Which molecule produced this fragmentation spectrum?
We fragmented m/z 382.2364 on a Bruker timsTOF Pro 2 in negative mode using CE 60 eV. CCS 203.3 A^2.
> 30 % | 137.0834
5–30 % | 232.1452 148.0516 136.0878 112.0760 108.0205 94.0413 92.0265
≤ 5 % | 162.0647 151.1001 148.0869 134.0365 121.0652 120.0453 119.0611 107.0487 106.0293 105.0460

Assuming [M-H]-, subtracting the adduct gives 382.2364 + 1.0073 = 383.2437 Da for the neutral.
Mass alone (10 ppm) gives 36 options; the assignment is C20H29N7O, error +0.8 ppm, RDBE 10.
Consistent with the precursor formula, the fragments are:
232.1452 C13H18N3O-, loss of C7H10N4
148.0516 C7H6N3O-, loss of C13H22N4
137.0834 C6H9N4-, loss of C14H19N3O
136.0878 C7H10N3-, loss of C13H18N4O
108.0205 C4H2N3O-, loss of C16H26N4
94.0413 C4H4N3-, loss of C16H24N4O
92.0265 C4H2N3-, loss of C16H26N4O
Fragment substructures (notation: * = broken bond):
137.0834 *N(*)c1ccnc(N(C)C)n1
108.0205 *C(=O)Nc1c[nH]nc1*
Final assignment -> N-(3-{1-[2-(dimethylamino)pyrimidin-4-yl]piperidin-3-yl}-1H-pyrazol-4-yl)cyclopentanecarboxamide, C20H29N7O, CN(C)c1nccc(N2CCCC(c3n[nH]cc3NC(=O)C3CCCC3)C2)n1
